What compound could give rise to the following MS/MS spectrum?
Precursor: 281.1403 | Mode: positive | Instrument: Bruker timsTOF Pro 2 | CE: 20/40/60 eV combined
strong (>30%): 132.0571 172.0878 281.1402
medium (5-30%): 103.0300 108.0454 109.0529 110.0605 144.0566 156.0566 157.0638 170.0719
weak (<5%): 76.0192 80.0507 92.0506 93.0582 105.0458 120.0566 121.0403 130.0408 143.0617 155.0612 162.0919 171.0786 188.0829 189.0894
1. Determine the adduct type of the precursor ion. [M+H]+
2. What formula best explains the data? C16H16N4O
3. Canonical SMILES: N#Cc1ccc(N2CCC(OCc3ccncc3)C2)nc1
